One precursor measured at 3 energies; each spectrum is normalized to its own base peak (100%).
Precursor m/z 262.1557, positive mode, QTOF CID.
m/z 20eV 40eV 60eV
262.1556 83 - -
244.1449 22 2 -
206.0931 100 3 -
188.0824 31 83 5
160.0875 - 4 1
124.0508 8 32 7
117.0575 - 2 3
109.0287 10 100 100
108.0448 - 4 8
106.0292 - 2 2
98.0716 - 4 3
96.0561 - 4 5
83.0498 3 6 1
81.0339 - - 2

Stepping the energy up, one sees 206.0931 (C10H12N3O2+) lose its lead to 109.0287 (C6H5O2+).
{"adduct": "[M+H]+", "formula": "C14H19N3O2", "smiles": "CCC(C)n1nc(NC(=O)c2ccoc2C)cc1C"}
